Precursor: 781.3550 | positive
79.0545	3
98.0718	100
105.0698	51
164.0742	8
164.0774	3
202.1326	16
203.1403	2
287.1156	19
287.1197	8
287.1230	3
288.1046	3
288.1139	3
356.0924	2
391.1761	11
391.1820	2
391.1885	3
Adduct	[2M+H]+
Formula	C19H26N4O3S
Precursor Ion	C38H53N8O6S2+
Smiles	Cc1cn(C(C)c2ccccc2)nc1NC(=O)NCC1CCS(=O)(=O)CC1
Name	1-[(1,1-dioxo-1lambda6-thian-4-yl)methyl]-3-[4-methyl-1-(1-phenylethyl)-1H-pyrazol-3-yl]urea
Instrument	Bruker timsTOF Pro 2
Collision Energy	60 eV
Ccs	266.8
